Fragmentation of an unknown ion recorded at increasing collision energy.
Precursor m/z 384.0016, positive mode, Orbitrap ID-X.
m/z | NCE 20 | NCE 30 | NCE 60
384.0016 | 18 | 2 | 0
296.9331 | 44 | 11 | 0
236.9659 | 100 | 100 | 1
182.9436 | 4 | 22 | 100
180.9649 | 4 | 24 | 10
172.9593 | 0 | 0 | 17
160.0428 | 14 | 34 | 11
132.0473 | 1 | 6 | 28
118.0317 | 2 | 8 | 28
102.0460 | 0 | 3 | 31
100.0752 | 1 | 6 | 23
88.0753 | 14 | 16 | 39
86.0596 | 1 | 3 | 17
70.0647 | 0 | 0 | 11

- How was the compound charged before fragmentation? [M+H]+
- Assigned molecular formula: C14H14BrN3O3S
- Connectivity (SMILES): n1nc(SCC(=O)N2CCOCC2)oc1-c1cccc(Br)c1
